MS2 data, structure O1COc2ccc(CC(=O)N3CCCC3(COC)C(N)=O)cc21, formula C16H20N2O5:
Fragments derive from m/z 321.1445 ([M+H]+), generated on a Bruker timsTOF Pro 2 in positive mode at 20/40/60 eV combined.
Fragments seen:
(77.0384,6) C6H5+, (82.0656,16) C5H8N+, (85.0646,2) C5H9O+
(114.0919,100) C6H12NO+, (135.0444,28) C8H7O2+, (159.1138,2) C7H15N2O2+
(276.1243,9) C15H18NO4+
